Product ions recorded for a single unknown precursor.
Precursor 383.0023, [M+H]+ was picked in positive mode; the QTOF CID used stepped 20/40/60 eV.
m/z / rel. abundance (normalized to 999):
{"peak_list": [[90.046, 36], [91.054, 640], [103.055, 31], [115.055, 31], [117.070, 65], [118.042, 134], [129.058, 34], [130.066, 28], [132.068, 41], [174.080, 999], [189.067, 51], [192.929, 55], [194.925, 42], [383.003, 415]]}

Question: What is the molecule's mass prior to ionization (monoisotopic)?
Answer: 381.9946
Question: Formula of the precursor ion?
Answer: C16H13Cl2N2O3S+
Question: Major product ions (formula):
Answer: 192.929 C6H3Cl2OS+; 174.080 C10H10N2O+; 132.068 C8H8N2+; 91.054 C7H7+; 90.046 C7H6+
Question: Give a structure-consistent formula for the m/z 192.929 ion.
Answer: C6H3Cl2OS+
Question: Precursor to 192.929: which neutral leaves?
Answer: C10H10N2O2
Question: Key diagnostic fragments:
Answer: 91.054 = benzyl/tropylium
Question: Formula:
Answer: C16H12Cl2N2O3S
Question: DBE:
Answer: 11
Question: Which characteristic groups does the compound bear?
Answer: benzene ring, aryl chloride
Question: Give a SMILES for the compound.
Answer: c1(Cc2nnc(CS(=O)(=O)c3ccc(Cl)c(Cl)c3)o2)ccccc1
